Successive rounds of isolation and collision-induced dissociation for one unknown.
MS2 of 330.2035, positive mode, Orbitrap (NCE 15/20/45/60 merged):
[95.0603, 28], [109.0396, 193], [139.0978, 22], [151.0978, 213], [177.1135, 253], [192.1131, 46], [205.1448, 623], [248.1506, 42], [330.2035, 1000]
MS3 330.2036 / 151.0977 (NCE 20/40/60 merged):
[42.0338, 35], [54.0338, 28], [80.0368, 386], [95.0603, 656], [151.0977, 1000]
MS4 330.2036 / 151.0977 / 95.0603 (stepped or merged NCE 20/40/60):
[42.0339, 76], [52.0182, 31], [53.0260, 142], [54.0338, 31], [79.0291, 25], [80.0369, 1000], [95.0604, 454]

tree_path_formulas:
C16H24N7O+, minus C9H13N3O gives C7H11N4+, minus C2H4N2 gives C5H7N2+
Which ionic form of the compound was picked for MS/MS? [M+H]+. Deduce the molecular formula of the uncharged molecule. C16H23N7O. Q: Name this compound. N-{1-[6-(DIMETHYLAMINO)PYRIMIDIN-4-YL]PIPERIDIN-3-YL}-1-METHYL-1H-PYRAZOLE-5-CARBOXAMIDE. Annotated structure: CN(C)c1cc(N2CCCC(NC(=O)c3ccnn3C)C2)ncn1.
